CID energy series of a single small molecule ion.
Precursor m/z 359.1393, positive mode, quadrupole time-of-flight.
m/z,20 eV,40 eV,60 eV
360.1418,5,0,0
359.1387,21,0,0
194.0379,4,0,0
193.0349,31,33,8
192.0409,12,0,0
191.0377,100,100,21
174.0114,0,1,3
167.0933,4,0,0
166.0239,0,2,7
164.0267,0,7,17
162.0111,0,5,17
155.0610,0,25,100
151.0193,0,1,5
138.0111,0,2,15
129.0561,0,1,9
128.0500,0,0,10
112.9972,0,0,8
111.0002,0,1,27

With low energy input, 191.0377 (C10H8ClN2+) is the prominent product ion; with high energy input, 155.0610 (C10H7N2+) is.
Which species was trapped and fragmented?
[M+H]+
Which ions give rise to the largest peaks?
191.0377 C10H8ClN2+; 162.0111 C9H5ClN+; 155.0610 C10H7N2+; 128.0500 C9H6N+; 111.0002 C6H4Cl+
Chemical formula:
C17H19ClN6O
Proposed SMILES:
COC1CN(Cc2cnn(-c3ccc(Cl)cc3)c2)CC1c1c[nH]nn1
